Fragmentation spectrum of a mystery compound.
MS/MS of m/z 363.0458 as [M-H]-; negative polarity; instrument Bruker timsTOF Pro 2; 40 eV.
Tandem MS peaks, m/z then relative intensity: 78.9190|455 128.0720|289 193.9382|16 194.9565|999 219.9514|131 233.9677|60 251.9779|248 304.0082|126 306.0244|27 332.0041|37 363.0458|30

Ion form [M-H]-; neutral M computed as 363.0458 + 1.0073 = 364.0531.
The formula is C15H17BrN4O2 (-1.1 ppm, RDBE 9).
Fragment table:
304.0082 C13H11BrN3O-, loss of C2H5NO
251.9779 C9H7BrN3O-, loss of C6H9NO
219.9514 C8H3BrN3-, loss of C7H13NO2
194.9565 C7H4BrN2-, loss of C8H12N2O2
78.9190 Br-, loss of C15H16N4O2; bromide
Verdict: c12ccc(Br)cc1c(C(=O)N1CCCCC1C(=O)NC)n[nH]2 (formula C15H17BrN4O2).
